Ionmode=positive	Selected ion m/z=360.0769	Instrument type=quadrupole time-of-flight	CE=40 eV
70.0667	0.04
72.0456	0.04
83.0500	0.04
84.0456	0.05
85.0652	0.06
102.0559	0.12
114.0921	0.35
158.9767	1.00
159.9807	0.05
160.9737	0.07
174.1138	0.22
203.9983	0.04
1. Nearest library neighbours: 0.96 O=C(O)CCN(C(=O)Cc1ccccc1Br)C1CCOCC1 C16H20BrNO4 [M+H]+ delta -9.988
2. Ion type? [M+H]+
3. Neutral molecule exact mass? 359.0691
4. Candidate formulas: C16H19Cl2NO4 (+1.4 ppm), C17H20Cl2FNS (+5.2 ppm), C13H23Cl2NO4S (-8.0 ppm), C15H10FN5O5 (+8.4 ppm); 118 CHNOPSFCl formulas within 10 ppm
5. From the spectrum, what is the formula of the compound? C16H19Cl2NO4
6. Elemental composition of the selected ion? C16H20Cl2NO4+
7. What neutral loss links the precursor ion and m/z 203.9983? C8H12O3
8. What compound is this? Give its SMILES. O=C(O)CCN(C(=O)Cc1ccc(Cl)c(Cl)c1)C1CCOCC1
